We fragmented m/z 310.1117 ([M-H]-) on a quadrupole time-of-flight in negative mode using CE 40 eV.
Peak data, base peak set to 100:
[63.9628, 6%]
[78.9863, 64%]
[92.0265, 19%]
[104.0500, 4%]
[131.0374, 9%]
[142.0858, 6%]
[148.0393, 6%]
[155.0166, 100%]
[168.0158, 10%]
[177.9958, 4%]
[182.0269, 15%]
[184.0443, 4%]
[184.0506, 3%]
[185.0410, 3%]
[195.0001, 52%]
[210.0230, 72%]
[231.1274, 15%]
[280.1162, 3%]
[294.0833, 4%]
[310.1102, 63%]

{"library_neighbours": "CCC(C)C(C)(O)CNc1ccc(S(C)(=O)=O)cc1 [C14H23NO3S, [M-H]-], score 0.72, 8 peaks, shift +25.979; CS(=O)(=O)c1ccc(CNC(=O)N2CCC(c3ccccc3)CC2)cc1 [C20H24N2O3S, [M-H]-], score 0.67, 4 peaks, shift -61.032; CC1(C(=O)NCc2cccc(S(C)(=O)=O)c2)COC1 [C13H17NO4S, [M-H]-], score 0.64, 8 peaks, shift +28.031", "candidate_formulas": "C15H21NO4S (-0.5 ppm), C10H19ClF5N3 (+0.7 ppm), C16H14FN5O (+2.4 ppm), C12H19F2NO6 (+3.0 ppm), C11H14F5N5 (+6.6 ppm); 36 CHNOPSFCl formulas within 10 ppm", "formula": "C15H21NO4S", "precursor_ion": "C15H20NO4S-", "fragments": "210.0230 C9H8NO3S-; 195.0001 C8H5NO3S-; 155.0166 C7H7O2S-; 92.0265 C6H4O-; 78.9863 CH3O2S-", "smiles": "CC1(C(=O)NCc2cccc(S(C)(=O)=O)c2)CCOCC1"}
